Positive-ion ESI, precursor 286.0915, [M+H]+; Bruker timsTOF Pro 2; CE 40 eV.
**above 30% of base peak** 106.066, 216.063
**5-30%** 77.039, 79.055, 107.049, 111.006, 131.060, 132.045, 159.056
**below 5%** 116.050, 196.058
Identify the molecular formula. C11H10F3N5O. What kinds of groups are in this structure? amide; benzene ring; trifluoromethyl. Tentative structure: O=C(CC(F)(F)F)Nc1cccc(Cc2nn[nH]n2)c1.
